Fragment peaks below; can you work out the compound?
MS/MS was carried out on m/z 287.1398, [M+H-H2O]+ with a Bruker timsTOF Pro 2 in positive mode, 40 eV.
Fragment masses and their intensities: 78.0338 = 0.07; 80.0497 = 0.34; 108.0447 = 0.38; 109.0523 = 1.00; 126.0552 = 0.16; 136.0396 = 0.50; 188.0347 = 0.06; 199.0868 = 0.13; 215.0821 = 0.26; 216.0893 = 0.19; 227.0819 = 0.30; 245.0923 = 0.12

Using [M+H-H2O]+, the arithmetic 287.1398 + 17.0033 gives 304.1431 Da for M.
Candidate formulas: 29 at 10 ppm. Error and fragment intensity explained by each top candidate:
C9H20N8O2S +0.3 ppm, 69%
C16H20N2O4 +2.6 ppm, 100%
C11H21ClN6O2 +5.4 ppm, 94%
C10H21N6O3P +6.0 ppm, 95%
C9H17FN8O3 +7.6 ppm, 95%
Note: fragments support C16H20N2O4 best. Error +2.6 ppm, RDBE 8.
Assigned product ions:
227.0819 C13H11N2O2+, loss of C3H8O
216.0893 C12H12N2O2+, loss of C4H7O
215.0821 C12H11N2O2+, loss of C4H8O
199.0868 C12H11N2O+, loss of C4H8O2
136.0396 C7H6NO2+, loss of C9H13NO
126.0552 C6H8NO2+, loss of C10H11NO
109.0523 C6H7NO+, loss of C10H12NO2
108.0447 C6H6NO+, loss of C10H13NO2
80.0497 C5H6N+, loss of C11H13NO3
Substructures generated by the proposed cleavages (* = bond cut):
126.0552 *NC(=O)C(*)(C)CCOC
109.0523 *CC(C)(C=C)C(=O)N*
108.0447 *CC(C)(C=C)C(=O)N*
Compound: 2-(2-methoxyethyl)-2-methyl-N-(3-oxo-3,4-dihydro-2H-1,4-benzoxazin-7-yl)but-3-enamide. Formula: C16H20N2O4. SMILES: C=CC(C)(CCOC)C(=O)Nc1ccc2c(c1)OCC(=O)N2.
Any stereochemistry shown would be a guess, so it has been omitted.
